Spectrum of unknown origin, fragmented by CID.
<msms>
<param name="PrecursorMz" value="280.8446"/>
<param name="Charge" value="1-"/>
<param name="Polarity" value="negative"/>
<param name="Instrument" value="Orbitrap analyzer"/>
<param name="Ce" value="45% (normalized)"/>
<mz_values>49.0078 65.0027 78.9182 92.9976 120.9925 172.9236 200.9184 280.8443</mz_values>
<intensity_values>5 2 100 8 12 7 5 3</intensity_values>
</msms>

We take [M-H]-, so the intact neutral weighs 280.8446 + 1.0073 = 281.8519 Da.
Elemental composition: C6H4Br2O3, -3.0 ppm, RDBE 4.
Fragment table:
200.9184 C6H2BrO3-, loss of hydrogen bromide (BrH)
172.9236 C5H2BrO2-, loss of CHBrO
120.9925 C6HO3-, loss of Br2H2
92.9976 C5HO2-, loss of CH2Br2O
78.9182 Br-, loss of C6H3BrO3; bromide
Predicted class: Phenols
Answer: 2,4-dibromobenzene-1,3,5-triol; C6H4Br2O3; Oc1cc(O)c(Br)c(O)c1Br
